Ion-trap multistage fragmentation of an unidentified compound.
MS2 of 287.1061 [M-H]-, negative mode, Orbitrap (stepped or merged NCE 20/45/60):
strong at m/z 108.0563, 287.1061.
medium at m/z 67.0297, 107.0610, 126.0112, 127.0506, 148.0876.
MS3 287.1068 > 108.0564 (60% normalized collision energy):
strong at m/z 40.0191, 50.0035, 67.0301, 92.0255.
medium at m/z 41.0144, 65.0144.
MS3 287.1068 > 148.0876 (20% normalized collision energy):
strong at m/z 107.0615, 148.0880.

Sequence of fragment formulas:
C15H16ClN4- -(C10H10ClN)-> C5H6N3-
C15H16ClN4- -(C7H6ClN)-> C8H10N3-
Q: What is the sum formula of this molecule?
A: C15H17ClN4
Q: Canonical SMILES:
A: Cc1nccc(NC2CCN(c3ccc(Cl)cc3)C2)n1
